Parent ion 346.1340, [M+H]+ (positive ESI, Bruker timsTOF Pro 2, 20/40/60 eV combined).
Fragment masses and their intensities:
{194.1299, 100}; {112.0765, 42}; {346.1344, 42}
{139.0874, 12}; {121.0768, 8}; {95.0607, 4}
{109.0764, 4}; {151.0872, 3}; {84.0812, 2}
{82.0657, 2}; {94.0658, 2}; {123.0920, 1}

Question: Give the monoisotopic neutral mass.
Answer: 345.1259
Question: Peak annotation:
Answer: 194.1299 C10H16N3O+; 139.0874 C7H11N2O+; 121.0768 C7H9N2+; 112.0765 C6H10NO+; 95.0607 C5H7N2+
Question: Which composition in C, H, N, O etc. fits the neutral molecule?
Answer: C16H19N5O2S
Question: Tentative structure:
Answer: s1cccc1-c1noc(CN2CCOC(Cn3cc(C)cn3)C2)n1
Question: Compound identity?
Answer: 2-[(4-methyl-1H-pyrazol-1-yl)methyl]-4-{[3-(thiophen-2-yl)-1,2,4-oxadiazol-5-yl]methyl}morpholine
